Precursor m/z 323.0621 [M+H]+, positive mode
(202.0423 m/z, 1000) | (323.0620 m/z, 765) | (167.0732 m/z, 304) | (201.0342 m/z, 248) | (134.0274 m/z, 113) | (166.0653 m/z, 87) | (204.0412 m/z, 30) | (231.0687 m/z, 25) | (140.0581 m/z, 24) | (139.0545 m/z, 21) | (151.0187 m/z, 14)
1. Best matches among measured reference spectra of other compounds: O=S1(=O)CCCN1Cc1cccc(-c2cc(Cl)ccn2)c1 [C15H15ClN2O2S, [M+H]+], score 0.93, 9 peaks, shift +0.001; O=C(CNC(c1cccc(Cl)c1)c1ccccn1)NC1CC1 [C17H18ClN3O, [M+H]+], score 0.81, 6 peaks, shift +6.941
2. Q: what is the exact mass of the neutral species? 322.0543
3. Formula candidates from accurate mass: C8H6F4N8O2 (-0.5 ppm), C9H14ClF3N2O5 (+1.5 ppm), C15H15ClN2O2S (+1.7 ppm), C13H20ClO3PS (-3.4 ppm), C17H16Cl2O2 (+6.5 ppm); 96 CHNOPSFCl formulas within 10 ppm
4. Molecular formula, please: C15H15ClN2O2S
5. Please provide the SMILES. c1ccnc(-c2cccc(CN3CCCS3(=O)=O)c2)c1Cl
6. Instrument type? Bruker timsTOF Pro 2
7. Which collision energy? stepped 20/40/60 eV
8. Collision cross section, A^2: 165.7
